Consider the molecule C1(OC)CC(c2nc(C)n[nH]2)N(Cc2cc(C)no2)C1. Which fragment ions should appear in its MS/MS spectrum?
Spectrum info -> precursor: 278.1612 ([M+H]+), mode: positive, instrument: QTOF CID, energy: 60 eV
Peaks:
68.051 5
78.035 7
80.051 21
82.030 6
84.057 11
92.050 4
93.053 6
94.066 7
96.046 100
108.082 3
110.072 5
122.072 3
134.072 13
148.064 3
149.083 2
163.087 6
CCS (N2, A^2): 164.1
